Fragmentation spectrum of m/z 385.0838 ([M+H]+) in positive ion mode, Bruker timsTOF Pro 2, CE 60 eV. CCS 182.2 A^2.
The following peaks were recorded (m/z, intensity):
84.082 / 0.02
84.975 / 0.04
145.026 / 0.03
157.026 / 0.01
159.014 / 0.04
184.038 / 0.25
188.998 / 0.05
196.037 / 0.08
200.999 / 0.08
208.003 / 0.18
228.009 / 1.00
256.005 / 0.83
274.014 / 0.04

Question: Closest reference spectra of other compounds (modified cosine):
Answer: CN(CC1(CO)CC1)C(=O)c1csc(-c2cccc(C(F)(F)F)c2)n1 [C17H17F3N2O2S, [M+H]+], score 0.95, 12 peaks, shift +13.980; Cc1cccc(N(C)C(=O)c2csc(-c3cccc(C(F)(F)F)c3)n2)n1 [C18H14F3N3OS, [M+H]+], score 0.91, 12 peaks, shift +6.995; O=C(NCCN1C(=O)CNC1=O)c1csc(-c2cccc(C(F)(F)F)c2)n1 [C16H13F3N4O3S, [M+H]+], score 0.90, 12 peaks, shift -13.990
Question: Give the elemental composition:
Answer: C17H15F3N2O3S
Question: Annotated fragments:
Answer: 256.005 C11H5F3NOS+; 145.026 C7H4F3+
Question: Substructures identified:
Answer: carboxylic acid; amide; benzene ring; piperidine; thiazole; trifluoromethyl
Question: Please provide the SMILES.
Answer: O=C(O)C1CCCN(C(=O)c2csc(-c3cccc(C(F)(F)F)c3)n2)C1
